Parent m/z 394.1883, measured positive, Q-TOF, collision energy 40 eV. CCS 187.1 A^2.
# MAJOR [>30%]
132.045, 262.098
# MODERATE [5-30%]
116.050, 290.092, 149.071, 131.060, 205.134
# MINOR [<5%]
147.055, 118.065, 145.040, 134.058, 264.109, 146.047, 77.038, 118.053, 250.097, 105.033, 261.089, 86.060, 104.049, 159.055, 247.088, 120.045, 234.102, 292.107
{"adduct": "[M+H]+", "precursor_ion": "C21H24N5O3+", "diagnostic_ions": "77.038 = phenyl", "formula": "C21H23N5O3", "rdbe": "13", "groups": "amide, tertiary amine, aniline nitrogen, benzene ring, morpholine", "smiles": "NC(=O)c1ccccc1NCc1nc(-c2cccc(CN3CCOCC3)c2)no1", "name": "2-{[(3-{3-[(morpholin-4-yl)methyl]phenyl}-1,2,4-oxadiazol-5-yl)methyl]amino}benzamide"}
